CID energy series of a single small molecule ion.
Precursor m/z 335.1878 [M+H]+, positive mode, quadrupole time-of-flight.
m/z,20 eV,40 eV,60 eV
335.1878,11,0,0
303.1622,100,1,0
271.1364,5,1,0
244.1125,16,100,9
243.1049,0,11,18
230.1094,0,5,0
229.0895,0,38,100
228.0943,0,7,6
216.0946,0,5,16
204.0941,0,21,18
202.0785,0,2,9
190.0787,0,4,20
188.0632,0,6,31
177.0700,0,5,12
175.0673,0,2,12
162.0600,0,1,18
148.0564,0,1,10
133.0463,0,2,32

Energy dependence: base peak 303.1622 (C16H20FN4O+) at low CE -> 229.0895 (C12H10FN4+) at high CE.
Fragments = 303.1622 C16H20FN4O+, 243.1049 C13H12FN4+, 229.0895 C12H10FN4+, 216.0946 C12H11FN3+, 204.0941 C11H11FN3+, 190.0787 C10H9FN3+, 188.0632 C10H7FN3+, 175.0673 C10H8FN2+
Formula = C17H23FN4O2
Smiles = COC(CN1CCN(c2cc(-c3ccccc3F)n[nH]2)CC1)OC
